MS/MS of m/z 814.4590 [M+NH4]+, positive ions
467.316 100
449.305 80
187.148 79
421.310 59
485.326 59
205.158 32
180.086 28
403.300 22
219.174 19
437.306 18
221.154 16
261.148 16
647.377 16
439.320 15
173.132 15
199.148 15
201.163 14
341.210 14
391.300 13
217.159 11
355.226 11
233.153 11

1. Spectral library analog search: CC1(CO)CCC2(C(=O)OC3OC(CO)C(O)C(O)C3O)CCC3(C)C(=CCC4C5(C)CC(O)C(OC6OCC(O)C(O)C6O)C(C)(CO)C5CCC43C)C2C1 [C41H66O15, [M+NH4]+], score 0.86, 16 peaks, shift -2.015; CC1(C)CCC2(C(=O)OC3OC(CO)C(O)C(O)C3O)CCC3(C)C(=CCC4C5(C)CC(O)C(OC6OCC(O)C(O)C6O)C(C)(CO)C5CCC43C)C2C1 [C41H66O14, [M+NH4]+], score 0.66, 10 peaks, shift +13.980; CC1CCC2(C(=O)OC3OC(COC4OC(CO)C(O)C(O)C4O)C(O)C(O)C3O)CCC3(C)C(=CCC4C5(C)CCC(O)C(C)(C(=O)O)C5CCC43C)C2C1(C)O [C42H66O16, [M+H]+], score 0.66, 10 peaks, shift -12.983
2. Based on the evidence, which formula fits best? C41H64O15
3. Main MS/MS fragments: 485.326 C30H45O5+; 467.316 C30H43O4+; 449.305 C30H41O3+; 421.310 C29H41O2+; 403.300 C29H39O+; 219.174 C15H23O+; 205.158 C14H21O+; 187.148 C14H19+
4. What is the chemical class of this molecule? Lipids and lipid-like molecules > Prenol lipids > Terpene glycosides
5. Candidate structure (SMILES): CC1(C=O)CCC2(C(=O)OC3OC(CO)C(O)C(O)C3O)CCC3(C)C(=CCC4C5(C)CC(O)C(OC6OCC(O)C(O)C6O)C(C)(CO)C5CCC43C)C2C1
6. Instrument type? Orbitrap ID-X
7. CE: NCE 20%
